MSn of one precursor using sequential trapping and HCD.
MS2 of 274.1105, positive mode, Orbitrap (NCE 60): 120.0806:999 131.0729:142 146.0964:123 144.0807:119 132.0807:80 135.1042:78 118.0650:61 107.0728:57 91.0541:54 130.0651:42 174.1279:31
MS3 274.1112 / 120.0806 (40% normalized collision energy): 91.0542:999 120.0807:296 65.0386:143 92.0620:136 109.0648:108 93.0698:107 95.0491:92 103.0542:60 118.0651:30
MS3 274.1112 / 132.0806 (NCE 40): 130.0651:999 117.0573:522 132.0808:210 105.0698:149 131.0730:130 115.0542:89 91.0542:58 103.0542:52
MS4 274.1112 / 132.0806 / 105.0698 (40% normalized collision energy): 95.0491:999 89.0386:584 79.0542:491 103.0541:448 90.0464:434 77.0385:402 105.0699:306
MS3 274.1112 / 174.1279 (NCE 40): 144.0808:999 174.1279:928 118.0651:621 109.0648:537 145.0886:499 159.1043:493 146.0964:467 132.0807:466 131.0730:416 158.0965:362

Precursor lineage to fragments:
C12H20NO4S+, minus C4H10O4S gives C8H10N+
C12H20NO4S+, minus C3H10O4S gives C9H10N+, minus CHN gives C8H9+
C12H20NO4S+, minus H4O4S gives C12H16N+
Q: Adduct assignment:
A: [M+H]+
Q: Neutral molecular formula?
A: C12H19NO4S
Q: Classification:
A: Toluenes
Q: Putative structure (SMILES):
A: C(C)N(CC(O)CS(=O)(=O)O)c1cccc(C)c1
Q: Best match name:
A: N-Ethyl-N-(2-hydroxy-3-sulfopropyl)-3-toluidine
